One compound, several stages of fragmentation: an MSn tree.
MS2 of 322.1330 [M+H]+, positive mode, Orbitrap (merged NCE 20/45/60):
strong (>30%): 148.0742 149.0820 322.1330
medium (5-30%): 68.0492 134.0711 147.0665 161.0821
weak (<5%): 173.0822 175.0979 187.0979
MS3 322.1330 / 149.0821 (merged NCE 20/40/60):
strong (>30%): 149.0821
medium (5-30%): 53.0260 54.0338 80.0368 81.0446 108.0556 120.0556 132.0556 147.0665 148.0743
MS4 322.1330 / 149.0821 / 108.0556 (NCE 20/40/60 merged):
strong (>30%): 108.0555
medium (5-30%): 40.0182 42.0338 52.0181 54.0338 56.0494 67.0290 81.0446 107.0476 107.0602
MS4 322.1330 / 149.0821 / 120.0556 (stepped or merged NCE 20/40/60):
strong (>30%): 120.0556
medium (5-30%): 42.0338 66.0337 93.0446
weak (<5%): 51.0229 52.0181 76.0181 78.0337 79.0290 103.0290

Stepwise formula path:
C14H20N5O2S+, minus C7H11NO2S gives C7H9N4+, minus C2H3N gives C5H6N3+
C14H20N5O2S+, minus C7H11NO2S gives C7H9N4+, minus CH3N gives C6H6N3+
Q: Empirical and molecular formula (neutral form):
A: C14H19N5O2S
Q: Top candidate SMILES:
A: n1c(C)cc2c(N3CCN(S(=O)(=O)C4CC4)CC3)nccn12
Q: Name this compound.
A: 1-(cyclopropanesulfonyl)-4-{2-methylpyrazolo[1,5-a]pyrazin-4-yl}piperazine
